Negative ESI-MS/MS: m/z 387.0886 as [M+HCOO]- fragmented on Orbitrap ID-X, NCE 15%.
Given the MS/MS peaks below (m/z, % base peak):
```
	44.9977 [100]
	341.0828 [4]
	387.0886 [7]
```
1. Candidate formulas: C9H19ClF4N4OS (-0.1 ppm), C16H20Cl2N2O2 (+0.6 ppm), C13H16FN4O4P (+3.1 ppm), C11H20Cl2F4N2O (+4.4 ppm); 50 CHNOPSFCl formulas within 5 ppm
2. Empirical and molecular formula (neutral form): C16H20Cl2N2O2
3. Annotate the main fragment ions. 341.0828 C16H19Cl2N2O2-
4. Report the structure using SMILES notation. c1(Cl)ccc(C2CC(NC(=O)NC3CCOC3C)C2)cc1Cl
